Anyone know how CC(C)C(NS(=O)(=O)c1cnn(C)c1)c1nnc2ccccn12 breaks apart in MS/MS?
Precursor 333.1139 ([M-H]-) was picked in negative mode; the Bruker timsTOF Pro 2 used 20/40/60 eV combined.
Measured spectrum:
Major:
333.115	214.066	145.008	118.041
Moderate:
91.030	81.046
CCS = 171.8
